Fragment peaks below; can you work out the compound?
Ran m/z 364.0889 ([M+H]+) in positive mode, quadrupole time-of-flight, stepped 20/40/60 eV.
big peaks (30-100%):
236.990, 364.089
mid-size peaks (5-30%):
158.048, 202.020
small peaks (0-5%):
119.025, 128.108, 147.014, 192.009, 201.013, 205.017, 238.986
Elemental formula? C17H18ClN3O2S. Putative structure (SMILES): O=C(Nc1ccc(-c2ccc(Cl)s2)nc1)N1CCC2CCC(O)C21.
